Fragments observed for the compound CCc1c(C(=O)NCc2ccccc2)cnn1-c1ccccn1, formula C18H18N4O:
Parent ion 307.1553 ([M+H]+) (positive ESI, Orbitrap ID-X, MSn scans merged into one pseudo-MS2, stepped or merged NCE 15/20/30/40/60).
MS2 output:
strong (>30%): 91.0542 [C7H7+] 307.1554 [C18H19N4O+]
medium (5-30%): 200.0819 [C11H10N3O+] 65.0385 96.0443 78.0337 [C5H4N+]
weak (<5%): 145.0761 174.1027 [C10H12N3+] 264.1495 132.0443 [C8H6NO+] 176.0706
